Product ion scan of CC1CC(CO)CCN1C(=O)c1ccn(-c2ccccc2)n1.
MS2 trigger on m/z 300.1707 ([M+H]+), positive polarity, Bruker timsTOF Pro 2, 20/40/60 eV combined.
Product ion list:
peak_list <- data.frame(Mz = c(89.0396, 112.1130, 116.0503, 142.0534, 171.0560, 200.0827, 282.1605, 300.1710),
  abundance = c(5, 3, 19, 11, 100, 2, 3, 41),
  ann = c(NA, "C7H14N+", NA, "C9H6N2+", "C10H7N2O+", "C11H10N3O+", "C17H20N3O+", "C17H22N3O2+"))
CCS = 246.3
